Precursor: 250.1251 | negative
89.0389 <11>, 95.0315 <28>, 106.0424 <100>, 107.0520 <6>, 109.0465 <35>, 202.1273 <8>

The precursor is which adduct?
[M-H]-
Enter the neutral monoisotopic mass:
251.1322
Formulas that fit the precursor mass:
C14H18FNO2 (+0.9 ppm), C14H21NOS (-8.0 ppm), C9H21N3O3S (+8.0 ppm); 8 CHNOPSFCl formulas within 10 ppm
From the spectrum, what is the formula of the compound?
C14H18FNO2
Composition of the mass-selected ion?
C14H17FNO2-
Index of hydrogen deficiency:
6
Substructures:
carboxylic acid; tertiary amine; benzene ring; piperidine; aryl fluoride
Assigned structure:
CC1CCN(Cc2ccccc2F)C(C(=O)O)C1
MS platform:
Bruker timsTOF Pro 2
Energy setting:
40 eV
CCS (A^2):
161.3
